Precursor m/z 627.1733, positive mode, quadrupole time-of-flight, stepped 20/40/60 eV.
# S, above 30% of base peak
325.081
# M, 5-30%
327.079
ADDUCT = [2M+Na]+
FORMULA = C10H17F3N2O3S
